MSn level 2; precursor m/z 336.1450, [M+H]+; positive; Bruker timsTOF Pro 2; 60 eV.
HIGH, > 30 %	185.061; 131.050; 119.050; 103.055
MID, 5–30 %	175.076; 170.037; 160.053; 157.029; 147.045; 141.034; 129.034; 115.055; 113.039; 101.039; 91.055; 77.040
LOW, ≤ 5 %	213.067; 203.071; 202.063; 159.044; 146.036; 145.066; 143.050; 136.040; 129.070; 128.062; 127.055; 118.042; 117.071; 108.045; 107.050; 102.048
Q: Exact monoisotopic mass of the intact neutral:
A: 335.1369
Q: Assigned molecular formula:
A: C17H21NO6
Q: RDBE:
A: 8
Q: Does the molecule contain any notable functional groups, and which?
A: carboxylic acid; amide; methoxy; benzene ring
Q: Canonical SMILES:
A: C(C(=O)O)N(CCOC)C(=O)C1CC1c1ccc2c(c1)OCCO2
Q: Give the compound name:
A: 2-{1-[2-(2,3-dihydro-1,4-benzodioxin-6-yl)cyclopropyl]-N-(2-methoxyethyl)formamido}acetic acid
